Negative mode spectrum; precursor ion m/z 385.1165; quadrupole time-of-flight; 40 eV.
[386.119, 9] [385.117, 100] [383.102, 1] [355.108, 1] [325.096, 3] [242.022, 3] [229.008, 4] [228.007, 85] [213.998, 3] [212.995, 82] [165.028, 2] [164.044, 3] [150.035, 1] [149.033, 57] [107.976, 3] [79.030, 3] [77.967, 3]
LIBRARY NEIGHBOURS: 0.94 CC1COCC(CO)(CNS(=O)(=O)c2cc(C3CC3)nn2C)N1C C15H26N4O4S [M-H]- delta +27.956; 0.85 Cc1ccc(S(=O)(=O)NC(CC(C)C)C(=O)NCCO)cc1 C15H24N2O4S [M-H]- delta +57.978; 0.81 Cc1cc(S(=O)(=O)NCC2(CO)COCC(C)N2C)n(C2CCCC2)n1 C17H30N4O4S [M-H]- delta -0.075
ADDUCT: [M-H]-
FORMULA: C13H21F3N4O4S
FRAGMENTS: 325.096 C11H16F3N4O2S-; 228.007 C5H5F3N3O2S-; 212.995 C5H4F3N2O2S-; 149.033 C5H4F3N2-
SMILES: CC1COCC(CO)(CNS(=O)(=O)c2cc(C(F)(F)F)nn2C)N1C
